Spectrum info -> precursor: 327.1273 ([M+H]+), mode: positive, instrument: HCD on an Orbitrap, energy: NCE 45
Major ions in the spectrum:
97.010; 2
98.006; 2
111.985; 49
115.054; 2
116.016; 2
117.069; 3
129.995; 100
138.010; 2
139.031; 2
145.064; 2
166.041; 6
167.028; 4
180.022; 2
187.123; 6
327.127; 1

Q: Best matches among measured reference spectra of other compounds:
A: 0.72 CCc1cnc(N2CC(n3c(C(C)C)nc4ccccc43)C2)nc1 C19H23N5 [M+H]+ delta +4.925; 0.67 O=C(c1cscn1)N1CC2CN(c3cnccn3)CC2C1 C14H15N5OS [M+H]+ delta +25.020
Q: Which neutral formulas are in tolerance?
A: C17H18N4OS (-0.3 ppm), C11H17F3N4O4 (-0.5 ppm), C12H21F2N2O4P (-2.1 ppm), C8H18F4N4O5 (-4.0 ppm); 27 CHNOPSFCl formulas within 5 ppm
Q: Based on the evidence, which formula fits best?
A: C17H18N4OS
Q: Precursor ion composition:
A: C17H19N4OS+
Q: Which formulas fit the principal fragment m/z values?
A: 187.123 C12H15N2+, 167.028 C7H7N2OS+, 111.985 C4H2NOS+
Q: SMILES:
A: CC(C)c1nc2ccccc2n1C1CN(C(=O)c2cscn2)C1
